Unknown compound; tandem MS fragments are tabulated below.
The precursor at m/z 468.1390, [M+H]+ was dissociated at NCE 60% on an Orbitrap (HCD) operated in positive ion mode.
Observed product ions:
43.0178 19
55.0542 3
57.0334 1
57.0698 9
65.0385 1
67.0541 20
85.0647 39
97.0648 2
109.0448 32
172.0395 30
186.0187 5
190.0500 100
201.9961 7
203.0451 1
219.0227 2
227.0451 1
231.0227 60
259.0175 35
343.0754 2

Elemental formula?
C24H22FN3O4S
Candidate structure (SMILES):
O=C(CSc1nc2c(oc3ccccc32)c(=O)n1CC1CCCO1)NCc1ccc(F)cc1
